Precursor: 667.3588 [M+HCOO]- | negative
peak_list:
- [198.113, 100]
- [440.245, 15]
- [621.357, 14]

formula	C36H50N2O7
rdbe	13
class	Phenylpropanoids and polyketides > Macrolactams
groups	ester; amide; lactam; phenol; alcohol; methoxy; benzene ring
name	Trienomycin A
smiles	COC1C=CC=CC=CCC(OC(=O)C(C)NC(=O)C2CCCCC2)C(C)C(O)C(C)=CCCc2cc(O)cc(c2)NC(=O)C1
instrument	Orbitrap ID-X
collision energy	15% (normalized)
